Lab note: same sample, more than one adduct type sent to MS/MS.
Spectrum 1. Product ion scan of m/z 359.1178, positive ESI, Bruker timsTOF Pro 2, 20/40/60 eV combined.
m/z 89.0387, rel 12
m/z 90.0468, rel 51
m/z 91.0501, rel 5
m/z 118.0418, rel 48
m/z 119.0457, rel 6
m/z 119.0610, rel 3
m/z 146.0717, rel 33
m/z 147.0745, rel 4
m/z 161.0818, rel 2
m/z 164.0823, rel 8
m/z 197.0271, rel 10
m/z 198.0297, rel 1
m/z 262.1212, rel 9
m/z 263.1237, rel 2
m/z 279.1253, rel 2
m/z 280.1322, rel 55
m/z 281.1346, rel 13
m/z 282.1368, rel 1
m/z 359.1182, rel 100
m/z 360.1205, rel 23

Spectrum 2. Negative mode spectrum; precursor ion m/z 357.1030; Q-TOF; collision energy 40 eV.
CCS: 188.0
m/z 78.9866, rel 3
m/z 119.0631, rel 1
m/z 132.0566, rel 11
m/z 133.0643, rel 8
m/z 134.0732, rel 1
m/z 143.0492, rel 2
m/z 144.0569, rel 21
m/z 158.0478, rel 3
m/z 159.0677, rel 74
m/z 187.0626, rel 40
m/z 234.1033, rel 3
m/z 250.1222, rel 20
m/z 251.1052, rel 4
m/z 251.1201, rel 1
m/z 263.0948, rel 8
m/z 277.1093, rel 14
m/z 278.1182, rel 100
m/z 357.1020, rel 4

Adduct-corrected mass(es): 358.1105 from 359.1178 as [M+H]+; 358.1103 from 357.1030 as [M-H]-.
1. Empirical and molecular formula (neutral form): C17H18N4O3S
2. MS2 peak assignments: from the [M+H]+ precursor, 280.1322 C16H16N4O+; 197.0271 C9H9O3S+; 146.0717 C8H8N3+; 90.0468 C7H6+; 89.0387 C7H5+
3. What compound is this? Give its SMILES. c1(C(=O)Nc2ncnc3[nH]c(C)c(C)c23)cccc(CS(C)(=O)=O)c1
4. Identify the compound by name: N-{5,6-dimethyl-7H-pyrrolo[2,3-d]pyrimidin-4-yl}-3-(methanesulfonylmethyl)benzamide
